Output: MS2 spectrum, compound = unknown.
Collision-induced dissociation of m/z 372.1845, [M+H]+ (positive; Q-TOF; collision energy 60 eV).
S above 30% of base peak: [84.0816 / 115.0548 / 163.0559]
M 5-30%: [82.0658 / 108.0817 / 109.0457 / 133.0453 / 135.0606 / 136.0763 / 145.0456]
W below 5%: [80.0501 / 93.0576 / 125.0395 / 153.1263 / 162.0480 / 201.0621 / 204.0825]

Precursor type [M+H]+; M(neutral) = 372.1845 - 1.0073 = 371.1772 Da.
Elemental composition C19H22FN5O2 (+4.0 ppm, RDBE 11), picked from 55 formulas within 10 ppm.
Fragment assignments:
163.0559 C10H8FO+, loss of C9H15N5O
133.0453 C9H6F+, loss of C10H17N5O2
109.0457 C7H6F+, loss of C12H17N5O2; fluorobenzyl
84.0816 C5H10N+, loss of C14H13FN4O2; tetrahydropyridinium (piperidine type)
82.0658 C5H8N+, loss of C14H15FN4O2
Here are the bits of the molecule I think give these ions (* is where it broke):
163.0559 *Cc1oc2ccc(F)cc2c1C
84.0816 *C1CCNCC1
82.0658 *C1CCNCC1
So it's Cc1c(CNC(=O)c2nnn(C3CCNCC3)c2C)oc2ccc(F)cc12, which fits C19H22FN5O2.
